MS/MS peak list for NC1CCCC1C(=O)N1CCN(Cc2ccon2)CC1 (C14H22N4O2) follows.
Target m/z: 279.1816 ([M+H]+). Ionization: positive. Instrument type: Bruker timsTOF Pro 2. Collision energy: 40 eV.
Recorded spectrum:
67.055 , 0.07
69.070 , 0.06
70.065 , 0.06
84.081 , 0.13
99.092 , 1.00
112.076 , 0.10
168.113 , 0.35
Collision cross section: 160.3
